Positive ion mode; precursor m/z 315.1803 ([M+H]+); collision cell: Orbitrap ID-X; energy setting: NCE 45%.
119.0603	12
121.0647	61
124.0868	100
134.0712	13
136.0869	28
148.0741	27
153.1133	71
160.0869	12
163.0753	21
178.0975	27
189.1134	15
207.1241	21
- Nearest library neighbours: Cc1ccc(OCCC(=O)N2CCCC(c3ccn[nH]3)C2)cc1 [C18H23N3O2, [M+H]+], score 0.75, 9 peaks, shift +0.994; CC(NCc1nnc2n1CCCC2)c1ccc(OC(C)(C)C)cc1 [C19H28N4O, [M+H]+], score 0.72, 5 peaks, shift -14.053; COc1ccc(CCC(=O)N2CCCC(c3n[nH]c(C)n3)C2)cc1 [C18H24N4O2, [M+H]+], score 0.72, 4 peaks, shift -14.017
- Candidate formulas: C12H22F4N4O (+0.2 ppm), C10H27N4O5P (+3.6 ppm), C15H21F3N4 (+3.8 ppm), C17H22N4O2 (-4.0 ppm), C17H27FO2S (+4.6 ppm); 18 CHNOPSFCl formulas within 5 ppm
- What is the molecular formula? C17H22N4O2
- SMILES: Cc1cccc(OCCC(=O)Nc2cn[nH]c2C2CCNC2)c1
